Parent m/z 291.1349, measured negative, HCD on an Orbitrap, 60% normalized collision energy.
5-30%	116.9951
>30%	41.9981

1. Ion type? [M-H]-
2. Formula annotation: C15H20N2O4
3. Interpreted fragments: 41.9981 CNO-
4. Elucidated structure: CC1CC(NC(=O)NCc2cccc(C(=O)O)c2)C(C)O1
